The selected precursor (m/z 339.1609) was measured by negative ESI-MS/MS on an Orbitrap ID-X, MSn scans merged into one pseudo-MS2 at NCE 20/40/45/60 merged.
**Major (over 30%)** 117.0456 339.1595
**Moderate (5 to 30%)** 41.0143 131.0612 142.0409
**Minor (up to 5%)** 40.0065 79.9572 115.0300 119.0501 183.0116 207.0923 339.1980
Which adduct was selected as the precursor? [M-H]-. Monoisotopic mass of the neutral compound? 340.1688. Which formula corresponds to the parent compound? C22H20N4. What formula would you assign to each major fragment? 142.0409 C8H4N3-, 131.0612 C8H7N2-. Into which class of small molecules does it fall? Diazanaphthalenes / Benzodiazines. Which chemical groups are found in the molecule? benzene ring, pyrimidine. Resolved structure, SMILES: c1ccc(CNc2nc(NCc3ccccc3)c3ccccc3n2)cc1. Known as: DBeQ.
